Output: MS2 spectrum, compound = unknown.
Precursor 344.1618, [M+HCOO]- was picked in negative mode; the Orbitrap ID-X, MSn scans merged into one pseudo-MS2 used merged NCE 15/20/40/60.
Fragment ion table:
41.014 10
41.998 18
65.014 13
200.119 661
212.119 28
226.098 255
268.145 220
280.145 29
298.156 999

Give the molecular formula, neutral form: C17H21N3O2
Structure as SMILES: Cc1cc(C)c(-c2cc(NC(=O)C3CCOC3)n[nH]2)cc1C
